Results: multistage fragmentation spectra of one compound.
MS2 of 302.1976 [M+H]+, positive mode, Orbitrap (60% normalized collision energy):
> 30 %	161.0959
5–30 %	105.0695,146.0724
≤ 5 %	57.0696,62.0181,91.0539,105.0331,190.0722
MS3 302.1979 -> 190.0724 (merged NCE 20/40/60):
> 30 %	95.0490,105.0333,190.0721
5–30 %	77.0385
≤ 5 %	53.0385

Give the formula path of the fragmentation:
C16H24N5O+ -(C8H16)-> C8H8N5O+
Candidate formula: C16H23N5O
Connectivity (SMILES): CCCCn1nnc(NC(=O)c2ccc(C(C)(C)C)cc2)n1
So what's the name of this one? 4-tert-butyl-N-(2-butyl-2H-tetrazol-5-yl)benzamide
